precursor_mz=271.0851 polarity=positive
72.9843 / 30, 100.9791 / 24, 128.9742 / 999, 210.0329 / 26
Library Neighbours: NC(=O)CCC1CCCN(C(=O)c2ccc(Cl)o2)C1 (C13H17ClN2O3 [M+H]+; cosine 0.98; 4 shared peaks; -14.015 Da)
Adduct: [M+H]+
Neutral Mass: 270.0771
Formula: C12H15ClN2O3
Smiles: O=C(N)CC1CCN(C(=O)c2ccc(Cl)o2)CC1
Instrument: Bruker timsTOF Pro 2
Collision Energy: 40 eV
Ccs: 157.4
